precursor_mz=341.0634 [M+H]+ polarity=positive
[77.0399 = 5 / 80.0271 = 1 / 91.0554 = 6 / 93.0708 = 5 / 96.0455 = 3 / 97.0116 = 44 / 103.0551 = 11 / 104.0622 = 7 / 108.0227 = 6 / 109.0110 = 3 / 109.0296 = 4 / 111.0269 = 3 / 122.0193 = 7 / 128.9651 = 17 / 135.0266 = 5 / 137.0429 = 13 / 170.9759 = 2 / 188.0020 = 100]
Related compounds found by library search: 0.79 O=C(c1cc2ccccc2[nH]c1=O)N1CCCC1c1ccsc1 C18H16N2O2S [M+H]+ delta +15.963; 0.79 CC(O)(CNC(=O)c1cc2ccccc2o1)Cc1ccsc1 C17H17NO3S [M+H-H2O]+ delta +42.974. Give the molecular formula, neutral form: C14H16N2O4S2. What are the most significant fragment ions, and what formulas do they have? 188.0020 C6H6NO4S+; 128.9651 C4HO3S+; 97.0116 C5H5S+. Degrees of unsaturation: 8. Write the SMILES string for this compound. Cc1oc(S(N)(=O)=O)cc1C(=O)N1CCc2sccc2C1C. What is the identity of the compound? 5-methyl-4-{4-methyl-4H,5H,6H,7H-thieno[3,2-c]pyridine-5-carbonyl}furan-2-sulfonamide. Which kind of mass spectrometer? Bruker timsTOF Pro 2. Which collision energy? 60 eV. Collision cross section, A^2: 181.5.
